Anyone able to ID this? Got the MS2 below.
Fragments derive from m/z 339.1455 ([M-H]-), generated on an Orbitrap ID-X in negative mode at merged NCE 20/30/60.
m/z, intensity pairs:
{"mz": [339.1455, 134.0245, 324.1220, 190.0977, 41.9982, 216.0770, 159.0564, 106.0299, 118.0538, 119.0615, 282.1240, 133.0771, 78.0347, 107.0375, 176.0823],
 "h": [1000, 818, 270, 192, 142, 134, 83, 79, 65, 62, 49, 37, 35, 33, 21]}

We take [M-H]-, so the intact neutral weighs 339.1455 + 1.0073 = 340.1528 Da.
5 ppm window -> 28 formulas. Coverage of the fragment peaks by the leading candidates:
C13H21ClN8O +0.3 ppm, 100%
C12H21N8O2P +0.8 ppm, 100%
C18H20N4O3 -2.2 ppm, 100%
Coverage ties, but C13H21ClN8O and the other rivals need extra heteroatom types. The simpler C18H20N4O3 is right (-2.2 ppm; RDBE 11).
Annotated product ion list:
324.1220 C17H16N4O3-, loss of a methyl radical (CH3)
216.0770 C11H10N3O2-, loss of C7H9NO
190.0977 C10H12N3O-, loss of C8H7NO2
159.0564 C9H7N2O-, loss of C9H12N2O2
134.0245 C7H4NO2-, loss of C11H15N3O
106.0299 C6H4NO-, loss of C12H15N3O2
41.9982 CNO-, loss of C17H19N3O2; cyanate
Substructures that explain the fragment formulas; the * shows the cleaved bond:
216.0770 *C(=O)Cn1c(C)cc(-c2nnc(C)o2)c1C
190.0977 *Cn1c(C)cc(-c2nnc(C)o2)c1C
134.0245 *Oc1ccc(NC(*)=O)cc1
106.0299 *Nc1ccc(O*)cc1
The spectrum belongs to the C18H20N4O3 compound COc1ccc(NC(=O)Cn2c(C)cc(-c3nnc(C)o3)c2C)cc1.
